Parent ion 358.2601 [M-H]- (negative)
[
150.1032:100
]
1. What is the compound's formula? C20H33N5O
2. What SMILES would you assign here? O=C(NCC1CCCN1C1CCCCC1)N1CCCCC1c1cc[nH]n1
3. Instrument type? Bruker timsTOF Pro 2
4. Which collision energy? 40 eV
5. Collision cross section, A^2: 192.1
